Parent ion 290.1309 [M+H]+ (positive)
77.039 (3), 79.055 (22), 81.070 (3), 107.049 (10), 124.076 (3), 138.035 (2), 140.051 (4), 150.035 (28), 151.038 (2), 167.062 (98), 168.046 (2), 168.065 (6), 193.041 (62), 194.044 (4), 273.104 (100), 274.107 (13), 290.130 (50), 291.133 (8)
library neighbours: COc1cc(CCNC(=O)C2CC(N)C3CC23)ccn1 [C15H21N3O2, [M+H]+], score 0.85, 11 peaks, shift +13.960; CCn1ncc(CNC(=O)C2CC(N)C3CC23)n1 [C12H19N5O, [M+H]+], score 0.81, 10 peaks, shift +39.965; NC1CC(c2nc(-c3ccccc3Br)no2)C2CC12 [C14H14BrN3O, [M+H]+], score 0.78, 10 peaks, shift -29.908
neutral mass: 289.1227
formula: C15H16FN3O2
fragments: 273.104 C15H14FN2O2+; 193.041 C9H6FN2O2+; 167.062 C8H8FN2O+; 150.035 C8H5FNO+; 79.055 C6H7+
neutral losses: H3N (ammonia) to 273.104
diagnostic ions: 77.039 = phenyl
groups: amide; primary amine; benzene ring; aryl fluoride
smiles: NC1CC(C(=O)NCc2noc3ccc(F)cc23)C2CC12
instrument: Bruker timsTOF Pro 2
collision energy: 20 eV
